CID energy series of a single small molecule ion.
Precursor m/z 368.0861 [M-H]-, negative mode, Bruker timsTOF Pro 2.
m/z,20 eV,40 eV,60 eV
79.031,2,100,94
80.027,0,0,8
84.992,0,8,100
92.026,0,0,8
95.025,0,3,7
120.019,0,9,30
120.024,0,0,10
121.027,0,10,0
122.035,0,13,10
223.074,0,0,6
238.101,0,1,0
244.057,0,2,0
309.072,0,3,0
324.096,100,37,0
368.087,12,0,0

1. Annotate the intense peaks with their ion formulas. 324.096 C15H13F3N3O2-; 122.035 C5H4N3O-; 120.019 C5H2N3O-
2. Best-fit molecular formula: C16H14F3N3O4
3. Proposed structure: CC(C)(NC(=O)c1cnc(C(=O)O)cn1)c1ccc(OC(F)(F)F)cc1
